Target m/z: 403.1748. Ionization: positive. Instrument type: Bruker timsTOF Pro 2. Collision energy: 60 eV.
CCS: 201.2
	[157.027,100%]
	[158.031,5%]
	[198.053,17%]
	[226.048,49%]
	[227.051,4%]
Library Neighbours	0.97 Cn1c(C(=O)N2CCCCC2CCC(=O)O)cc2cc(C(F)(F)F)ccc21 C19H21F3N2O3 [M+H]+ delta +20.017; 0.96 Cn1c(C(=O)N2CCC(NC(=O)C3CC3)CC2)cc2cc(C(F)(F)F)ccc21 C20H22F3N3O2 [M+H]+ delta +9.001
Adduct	[M+H]+
Candidate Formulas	C22H26O7 (-0.8 ppm), C21H21F3N4O (+1.9 ppm), C12H28Cl2N8O3 (+3.4 ppm); 126 CHNOPSFCl formulas within 10 ppm
Formula	C21H21F3N4O
Precursor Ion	C21H22F3N4O+
Groups	amide; benzene ring; pyridine; indole; piperazine; trifluoromethyl
Smiles	Cc1ccnc(N2CCN(C(=O)c3cc4cc(C(F)(F)F)ccc4n3C)CC2)c1
Name	1-methyl-2-[4-(4-methylpyridin-2-yl)piperazine-1-carbonyl]-5-(trifluoromethyl)-1H-indole
